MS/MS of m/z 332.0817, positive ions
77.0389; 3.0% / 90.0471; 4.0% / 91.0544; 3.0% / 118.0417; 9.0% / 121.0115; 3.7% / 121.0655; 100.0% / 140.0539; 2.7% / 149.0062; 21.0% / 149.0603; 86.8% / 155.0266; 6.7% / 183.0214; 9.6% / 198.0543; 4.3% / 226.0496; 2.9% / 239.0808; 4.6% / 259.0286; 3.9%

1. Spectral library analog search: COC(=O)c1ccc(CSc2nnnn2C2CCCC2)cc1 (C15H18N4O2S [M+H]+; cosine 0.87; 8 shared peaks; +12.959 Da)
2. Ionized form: [M+H]+
3. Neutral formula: C14H13N5O3S
4. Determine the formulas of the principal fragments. 149.0603 C9H9O2+; 149.0062 C8H5OS+; 121.0655 C8H9O+; 121.0115 C7H5S+; 90.0471 C7H6+
5. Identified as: methyl 4-[({7-hydroxy-6-methyl-[1,2,4]triazolo[4,3-b][1,2,4]triazin-3-yl}sulfanyl)methyl]benzoate
6. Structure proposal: c12nnc(SCc3ccc(C(=O)OC)cc3)n1nc(C)c(O)n2
7. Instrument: Bruker timsTOF Pro 2
8. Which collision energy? 40 eV
9. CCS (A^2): 169.2
